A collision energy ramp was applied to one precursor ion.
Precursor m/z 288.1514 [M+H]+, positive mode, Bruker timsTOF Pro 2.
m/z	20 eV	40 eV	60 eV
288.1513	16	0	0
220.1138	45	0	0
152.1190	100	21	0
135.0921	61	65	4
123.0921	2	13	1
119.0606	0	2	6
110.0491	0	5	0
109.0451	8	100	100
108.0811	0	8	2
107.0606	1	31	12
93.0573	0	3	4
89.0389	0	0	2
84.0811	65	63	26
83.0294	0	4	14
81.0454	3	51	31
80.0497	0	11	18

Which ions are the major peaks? 220.1138 C13H15FNO+, 135.0921 C8H11N2+, 123.0921 C7H11N2+, 109.0451 C7H6F+, 107.0606 C6H7N2+, 84.0811 C5H10N+, 80.0497 C5H6N+. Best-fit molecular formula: C16H18FN3O. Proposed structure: O=C(Cc1ccc(F)cc1)N1CCCCC1c1cn[nH]c1.
